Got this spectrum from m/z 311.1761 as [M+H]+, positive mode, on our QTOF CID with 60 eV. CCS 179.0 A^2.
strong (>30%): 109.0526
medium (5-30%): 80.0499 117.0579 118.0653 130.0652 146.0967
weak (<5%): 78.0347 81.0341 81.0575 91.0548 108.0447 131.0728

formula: C19H22N2O2
smiles: CCC1(CC)CN(C(=O)c2ccn(C)c(=O)c2)c2ccccc21
